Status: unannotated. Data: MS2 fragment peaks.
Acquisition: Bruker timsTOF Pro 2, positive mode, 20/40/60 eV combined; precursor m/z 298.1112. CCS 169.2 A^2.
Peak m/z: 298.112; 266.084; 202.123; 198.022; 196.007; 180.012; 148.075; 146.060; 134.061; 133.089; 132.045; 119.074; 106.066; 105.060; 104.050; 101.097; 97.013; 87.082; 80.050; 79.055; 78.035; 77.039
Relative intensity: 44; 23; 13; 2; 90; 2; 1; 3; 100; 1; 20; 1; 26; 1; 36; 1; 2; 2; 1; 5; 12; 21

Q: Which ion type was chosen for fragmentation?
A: [M+H-H2O]+
Q: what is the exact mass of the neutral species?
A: 315.1140
Q: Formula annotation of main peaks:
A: 266.084 C13H16NO3S+; 196.007 C8H6NO3S+; 134.061 C8H8NO+; 106.066 C7H8N+; 104.050 C7H6N+
Q: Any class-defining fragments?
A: 77.039 = phenyl
Q: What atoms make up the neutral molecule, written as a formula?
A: C14H21NO5S
Q: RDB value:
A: 5
Q: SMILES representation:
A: COC(CS(=O)(=O)Nc1ccc(C(=O)O)c(C)c1)C(C)C
